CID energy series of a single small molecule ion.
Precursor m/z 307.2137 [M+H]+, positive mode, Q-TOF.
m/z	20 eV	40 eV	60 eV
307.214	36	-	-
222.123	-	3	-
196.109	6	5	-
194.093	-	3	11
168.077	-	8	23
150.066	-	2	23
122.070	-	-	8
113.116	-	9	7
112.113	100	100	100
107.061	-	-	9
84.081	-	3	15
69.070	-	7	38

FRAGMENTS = 194.093 C9H12N3O2+, 168.077 C7H10N3O2+, 150.066 C7H8N3O+, 112.113 C7H14N+, 84.081 C5H10N+, 69.070 C5H9+
FORMULA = C16H26N4O2
NAME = ethyl 2-[(1,2-dimethylpiperidin-4-yl)(methyl)amino]-4-methylpyrimidine-5-carboxylate
SMILES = CCOC(=O)c1cnc(N(C)C2CCN(C)C(C)C2)nc1C
